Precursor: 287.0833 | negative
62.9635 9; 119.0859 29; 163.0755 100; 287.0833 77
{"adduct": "[M-H]-", "formula": "C16H17O3P", "smiles": "Cc1cc(C)c(C(=O)P(=O)(O)c2ccccc2)c(C)c1", "instrument": "Orbitrap ID-X", "collision_energy": "NCE 20/30/60 merged"}
